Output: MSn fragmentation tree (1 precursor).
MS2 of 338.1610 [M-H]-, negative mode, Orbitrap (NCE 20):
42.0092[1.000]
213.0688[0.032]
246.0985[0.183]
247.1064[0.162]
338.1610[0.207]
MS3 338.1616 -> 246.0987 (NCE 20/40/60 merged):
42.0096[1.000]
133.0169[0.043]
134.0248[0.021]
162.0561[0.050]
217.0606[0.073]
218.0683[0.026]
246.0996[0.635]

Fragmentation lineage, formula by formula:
C18H20N5O2- -(C7H8)-> C11H12N5O2-
{"formula": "C18H21N5O2", "smiles": "CCOc1cc(CNc2nnnn2C)ccc1OCc1ccccc1"}
